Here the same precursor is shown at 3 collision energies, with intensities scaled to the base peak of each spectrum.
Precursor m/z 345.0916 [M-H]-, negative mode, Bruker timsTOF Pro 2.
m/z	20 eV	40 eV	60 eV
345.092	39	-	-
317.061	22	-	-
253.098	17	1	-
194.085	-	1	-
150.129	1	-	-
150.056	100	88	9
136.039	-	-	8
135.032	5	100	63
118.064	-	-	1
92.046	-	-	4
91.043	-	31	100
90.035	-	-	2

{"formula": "C17H18N2O4S", "smiles": "N(C1(c2ccccc2)CCC1)S(=O)(=O)c1ccc(C(=O)OC)nc1"}
